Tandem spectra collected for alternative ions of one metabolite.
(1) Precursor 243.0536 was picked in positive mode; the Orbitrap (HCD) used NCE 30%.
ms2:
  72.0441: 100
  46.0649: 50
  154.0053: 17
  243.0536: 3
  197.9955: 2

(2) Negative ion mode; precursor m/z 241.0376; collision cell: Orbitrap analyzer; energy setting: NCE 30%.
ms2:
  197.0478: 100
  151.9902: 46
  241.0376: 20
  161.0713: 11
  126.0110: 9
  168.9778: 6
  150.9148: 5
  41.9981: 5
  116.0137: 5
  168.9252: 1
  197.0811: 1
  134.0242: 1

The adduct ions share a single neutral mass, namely 242.0463 from 243.0536 as [M+H]+, 242.0449 from 241.0376 as [M-H]-.
{"formula": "C10H11ClN2O3", "fragments": "from the [M+H]+ precursor, 154.0053 C7H5ClNO+; 72.0441 C3H6NO+; 46.0649 C2H8N+", "smiles": "c1(C(=O)O)ccc(NC(=O)N(C)C)cc1Cl", "name": "2-chloro-4-[(dimethylcarbamoyl)amino]benzoic acid"}
